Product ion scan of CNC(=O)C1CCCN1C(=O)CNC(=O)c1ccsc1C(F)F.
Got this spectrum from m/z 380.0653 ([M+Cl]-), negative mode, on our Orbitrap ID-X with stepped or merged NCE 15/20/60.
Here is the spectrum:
- 44.9977=63
- 112.9861=94 C5H2FS-
- 150.0013=68
- 153.0662=116 C7H9N2O2-
- 167.9918=59
- 344.0885=1000 C14H16F2N3O3S-
- 380.0655=155
